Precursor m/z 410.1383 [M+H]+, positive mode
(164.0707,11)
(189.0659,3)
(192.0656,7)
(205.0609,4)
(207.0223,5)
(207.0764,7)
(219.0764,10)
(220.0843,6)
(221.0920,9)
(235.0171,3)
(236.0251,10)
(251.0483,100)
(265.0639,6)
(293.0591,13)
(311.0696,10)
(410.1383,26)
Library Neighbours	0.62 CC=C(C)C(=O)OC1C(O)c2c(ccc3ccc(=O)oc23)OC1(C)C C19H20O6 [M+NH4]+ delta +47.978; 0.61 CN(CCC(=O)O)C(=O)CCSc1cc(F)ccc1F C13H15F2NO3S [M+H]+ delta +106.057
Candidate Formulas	C18H23N3O6S (+0.7 ppm), C11H23N9O4S2 (-1.0 ppm), C14H26ClF2NO8 (-1.2 ppm), C11H17F6N7O3 (+3.2 ppm); 83 CHNOPSFCl formulas within 5 ppm
Formula	C18H23N3O6S
Fragments	293.0591 C13H13N2O4S+; 251.0483 C11H11N2O3S+; 236.0251 C10H8N2O3S+; 221.0920 C11H13N2O3+; 219.0764 C11H11N2O3+
Smiles	COc1cc2[nH]c(CSCC(=O)NC(C(=O)O)C(C)C)nc(=O)c2cc1OC
Instrument	Orbitrap ID-X
Collision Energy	stepped or merged NCE 20/30/60
